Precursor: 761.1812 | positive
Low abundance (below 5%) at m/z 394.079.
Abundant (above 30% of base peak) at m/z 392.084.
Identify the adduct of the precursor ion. [2M+Na]+
So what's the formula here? C19H16FN3O2S
Instrument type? Bruker timsTOF Pro 2
Collision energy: 40 eV
CCS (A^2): 270.1
